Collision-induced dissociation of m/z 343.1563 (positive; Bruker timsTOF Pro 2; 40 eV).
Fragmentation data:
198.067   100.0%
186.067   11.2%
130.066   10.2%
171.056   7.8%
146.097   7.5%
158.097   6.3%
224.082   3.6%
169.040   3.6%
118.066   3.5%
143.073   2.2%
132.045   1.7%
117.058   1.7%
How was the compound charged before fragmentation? [M+H]+
Formula: C21H18N4O
Please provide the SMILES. c1cncc(C2N(c3ncnc4c3oc3ccccc34)CC23CCC3)c1
